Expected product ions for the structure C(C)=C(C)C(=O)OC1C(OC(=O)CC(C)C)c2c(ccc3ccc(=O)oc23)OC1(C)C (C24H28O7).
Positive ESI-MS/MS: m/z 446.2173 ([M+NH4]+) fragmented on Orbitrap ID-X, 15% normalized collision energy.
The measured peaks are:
m/z	intensity	assignment
83.0487	0.18	C5H7O+
227.0701	0.03	C14H11O3+
327.1226	1.00	C19H19O5+
